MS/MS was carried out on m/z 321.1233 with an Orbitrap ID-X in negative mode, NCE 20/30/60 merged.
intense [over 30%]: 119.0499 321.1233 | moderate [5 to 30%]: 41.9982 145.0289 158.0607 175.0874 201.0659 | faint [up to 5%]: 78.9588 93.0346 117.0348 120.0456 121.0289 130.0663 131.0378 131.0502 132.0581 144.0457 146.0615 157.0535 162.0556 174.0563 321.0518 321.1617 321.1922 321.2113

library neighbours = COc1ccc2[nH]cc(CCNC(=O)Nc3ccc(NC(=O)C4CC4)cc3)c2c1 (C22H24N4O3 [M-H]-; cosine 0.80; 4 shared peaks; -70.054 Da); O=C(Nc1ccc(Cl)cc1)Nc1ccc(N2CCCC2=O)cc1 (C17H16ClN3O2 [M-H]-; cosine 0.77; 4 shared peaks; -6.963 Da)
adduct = [M-H]-
candidate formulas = C19H21ClF2 (+1.8 ppm), C11H19F5N2O3 (-3.1 ppm), C19H18N2O3 (-3.6 ppm), C11H20ClFN6O2 (-4.5 ppm); 24 CHNOPSFCl formulas within 5 ppm
formula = C19H18N2O3
fragments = 201.0659 C11H9N2O2-, 175.0874 C10H11N2O-, 119.0499 C8H7O-
neutral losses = C9H6O2 (a coumaroyl unit) to 175.0874
diagnostic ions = 41.9982 = cyanate
rdbe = 12
class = Organoheterocyclic compounds / Indoles and derivatives
smiles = O=C(C=Cc1ccc(O)cc1)NCCc1c[nH]c2ccc(O)cc12
name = N-(p-Coumaroyl) Serotonin
main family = Asteraceae
